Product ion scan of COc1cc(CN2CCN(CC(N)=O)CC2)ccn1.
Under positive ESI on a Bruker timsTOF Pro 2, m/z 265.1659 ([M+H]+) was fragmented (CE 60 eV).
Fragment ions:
peaks = [(94.066, 1000), (92.050, 844), (98.084, 801), (97.077, 673), (77.040, 664), (93.058, 595), (83.061, 586), (99.092, 545), (104.050, 409), (78.035, 399), (121.052, 398), (122.061, 372)]
CCS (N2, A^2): 161.7
